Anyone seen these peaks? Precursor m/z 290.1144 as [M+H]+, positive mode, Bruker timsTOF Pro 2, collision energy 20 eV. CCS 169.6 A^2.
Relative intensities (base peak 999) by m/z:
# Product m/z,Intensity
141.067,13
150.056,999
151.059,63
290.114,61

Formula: C14H15N3O4
Smiles: Cc1noc(C)c1C(=O)NC(Cc1ccncc1)C(=O)O
Name: 2-[(3,5-dimethyl-1,2-oxazol-4-yl)formamido]-3-(pyridin-4-yl)propanoic acid
